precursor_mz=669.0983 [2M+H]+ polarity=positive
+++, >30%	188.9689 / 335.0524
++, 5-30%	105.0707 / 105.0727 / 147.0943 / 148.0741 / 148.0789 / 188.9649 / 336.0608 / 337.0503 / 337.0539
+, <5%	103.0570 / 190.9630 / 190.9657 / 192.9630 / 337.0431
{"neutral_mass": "334.0446", "formula": "C15H14N2O3S2", "precursor_ion": "C30H29N4O6S4+", "smiles": "c1(-c2csc(S(C)(=O)=O)c2)nc(Cc2cccc(C)c2)no1", "instrument": "Bruker timsTOF Pro 2", "collision_energy": "40 eV"}
